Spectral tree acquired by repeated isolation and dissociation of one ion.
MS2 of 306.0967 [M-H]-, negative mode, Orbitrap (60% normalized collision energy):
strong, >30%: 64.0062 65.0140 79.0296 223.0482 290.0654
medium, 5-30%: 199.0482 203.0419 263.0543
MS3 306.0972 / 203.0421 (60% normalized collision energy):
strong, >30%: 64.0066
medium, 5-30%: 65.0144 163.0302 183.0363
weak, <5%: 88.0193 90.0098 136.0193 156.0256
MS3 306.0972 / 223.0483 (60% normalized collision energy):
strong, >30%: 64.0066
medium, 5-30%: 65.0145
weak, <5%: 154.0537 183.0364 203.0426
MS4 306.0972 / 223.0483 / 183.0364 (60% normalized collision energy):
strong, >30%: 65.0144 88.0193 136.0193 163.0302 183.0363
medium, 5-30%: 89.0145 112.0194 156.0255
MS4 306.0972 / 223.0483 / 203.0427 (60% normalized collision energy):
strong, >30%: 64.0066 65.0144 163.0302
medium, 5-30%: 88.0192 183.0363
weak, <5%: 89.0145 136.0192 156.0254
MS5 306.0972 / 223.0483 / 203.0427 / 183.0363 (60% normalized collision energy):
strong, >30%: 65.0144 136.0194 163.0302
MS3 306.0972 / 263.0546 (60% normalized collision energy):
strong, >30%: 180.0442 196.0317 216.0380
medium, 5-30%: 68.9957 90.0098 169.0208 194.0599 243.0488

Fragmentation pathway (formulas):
C14H11F3N5-, minus C2H5N gives C12H6F3N4-
1. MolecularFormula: C14H12F3N5
2. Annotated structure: Cn1ncc2c(Nc3cccc(CC(F)(F)F)c3)ncnc21
